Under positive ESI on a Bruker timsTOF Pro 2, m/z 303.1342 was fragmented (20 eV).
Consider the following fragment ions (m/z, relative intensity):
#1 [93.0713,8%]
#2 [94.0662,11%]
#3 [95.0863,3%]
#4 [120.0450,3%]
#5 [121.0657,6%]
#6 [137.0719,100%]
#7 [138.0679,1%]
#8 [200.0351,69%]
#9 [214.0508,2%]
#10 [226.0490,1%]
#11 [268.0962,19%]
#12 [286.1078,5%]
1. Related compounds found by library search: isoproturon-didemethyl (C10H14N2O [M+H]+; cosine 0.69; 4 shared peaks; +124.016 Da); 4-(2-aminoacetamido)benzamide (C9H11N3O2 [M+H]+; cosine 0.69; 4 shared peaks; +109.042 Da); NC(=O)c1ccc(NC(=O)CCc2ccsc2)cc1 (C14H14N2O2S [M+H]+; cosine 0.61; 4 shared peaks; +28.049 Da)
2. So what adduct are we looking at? [M+H]+
3. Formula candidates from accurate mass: C16H18N2O4 (+0.9 ppm), C12H22F3O3P (+3.5 ppm), C10H23ClN2O6 (+8.1 ppm); 41 CHNOPSFCl formulas within 10 ppm
4. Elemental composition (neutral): C16H18N2O4
5. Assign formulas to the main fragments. 286.1078 C16H16NO4+; 268.0962 C16H14NO3+; 200.0351 C11H6NO3+; 137.0719 C7H9N2O+; 121.0657 C8H9O+; 94.0662 C6H8N+; 93.0713 C7H9+
6. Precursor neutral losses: H3N (ammonia) to 286.1078
7. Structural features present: carboxylic acid, amide, benzene ring
8. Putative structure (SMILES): NC(=O)c1cccc(NC(=O)C2(C(=O)O)CC3(CCC3)C2)c1
